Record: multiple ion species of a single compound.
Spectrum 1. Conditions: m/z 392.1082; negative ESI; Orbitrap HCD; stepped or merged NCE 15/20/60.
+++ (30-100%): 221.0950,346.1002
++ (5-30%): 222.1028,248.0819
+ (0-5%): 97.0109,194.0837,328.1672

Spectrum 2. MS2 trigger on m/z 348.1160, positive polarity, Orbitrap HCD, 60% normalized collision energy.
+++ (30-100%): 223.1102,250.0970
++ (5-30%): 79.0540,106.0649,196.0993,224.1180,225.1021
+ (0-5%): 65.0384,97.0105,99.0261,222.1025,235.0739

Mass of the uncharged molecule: 347.1100 from 392.1082 as [M+HCOO]-, 347.1087 from 348.1160 as [M+H]+.
1. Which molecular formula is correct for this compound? C20H17N3OS
2. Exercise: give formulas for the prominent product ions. from the [M+HCOO]- precursor, 248.0819 C15H10N3O-, 222.1028 C14H12N3-
3. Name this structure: N-[4-(5-methyl-1H-benzimidazol-2-yl)phenyl]-2-(2-thienyl)acetamide
4. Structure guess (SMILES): Cc1ccc2nc(-c3ccc(NC(=O)Cc4cccs4)cc3)[nH]c2c1
